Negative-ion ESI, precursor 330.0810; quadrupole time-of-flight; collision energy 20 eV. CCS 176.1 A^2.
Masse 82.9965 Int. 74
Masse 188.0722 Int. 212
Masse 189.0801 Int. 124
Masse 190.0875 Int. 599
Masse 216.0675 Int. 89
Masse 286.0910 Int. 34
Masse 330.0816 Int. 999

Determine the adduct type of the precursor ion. [M-H]-
Which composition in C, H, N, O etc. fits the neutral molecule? C17H17NO4S
What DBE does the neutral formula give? 10
Which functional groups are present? carboxylic acid, amide, benzene ring, pyrrolidine, thiophene
Please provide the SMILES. O=C(O)C1CCCN1C(=O)c1cccc(OCc2cccs2)c1
